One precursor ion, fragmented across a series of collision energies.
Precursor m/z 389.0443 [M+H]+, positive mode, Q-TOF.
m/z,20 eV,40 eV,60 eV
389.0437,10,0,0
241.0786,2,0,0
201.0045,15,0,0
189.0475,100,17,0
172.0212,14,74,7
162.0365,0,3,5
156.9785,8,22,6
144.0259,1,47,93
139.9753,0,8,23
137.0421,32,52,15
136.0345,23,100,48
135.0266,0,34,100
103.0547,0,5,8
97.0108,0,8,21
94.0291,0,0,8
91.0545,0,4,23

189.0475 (C7H7F2N2O2+) dominates at low energy and 135.0266 (C8H7S+) at high energy.
- What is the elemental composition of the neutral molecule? C15H14F2N2O4S2
- Proposed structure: CC1CC(NC(=O)c2ccc(OC(F)F)cn2)c2ccsc2S1(=O)=O
